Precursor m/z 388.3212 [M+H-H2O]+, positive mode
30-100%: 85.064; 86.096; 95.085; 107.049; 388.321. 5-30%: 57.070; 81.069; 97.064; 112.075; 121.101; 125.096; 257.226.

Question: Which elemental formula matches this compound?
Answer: C25H43NO3
Question: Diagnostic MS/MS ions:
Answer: 57.070 = butyl cation
Question: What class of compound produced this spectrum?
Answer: Piperidines / N-acylpiperidines
Question: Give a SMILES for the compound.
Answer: CCCCCC=CC(CCCCCCCC=CC=CC(=O)N1CCCCC1)OO
Question: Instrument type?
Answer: Orbitrap ID-X
Question: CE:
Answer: NCE 30
